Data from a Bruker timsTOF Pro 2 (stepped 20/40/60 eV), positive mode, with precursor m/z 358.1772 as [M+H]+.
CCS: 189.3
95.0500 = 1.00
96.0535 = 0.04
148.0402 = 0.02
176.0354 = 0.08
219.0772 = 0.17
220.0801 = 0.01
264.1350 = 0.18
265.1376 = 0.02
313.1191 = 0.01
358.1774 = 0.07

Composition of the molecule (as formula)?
C19H23N3O4
Molecular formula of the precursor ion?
C19H24N3O4+
What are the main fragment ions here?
264.1350 C13H18N3O3+; 219.0772 C11H11N2O3+; 95.0500 C6H7O+
Structure, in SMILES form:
Cc1ccc(CN(CCN(C)C)C(=O)c2ccc3c(c2)NC(=O)CO3)o1
